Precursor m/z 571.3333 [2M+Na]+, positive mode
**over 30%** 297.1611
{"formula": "C13H26N2O2S", "precursor_ion": "C26H52N4NaO4S2+", "rdbe": "2", "instrument": "Bruker timsTOF Pro 2", "collision_energy": "40 eV", "ccs": "241.2"}
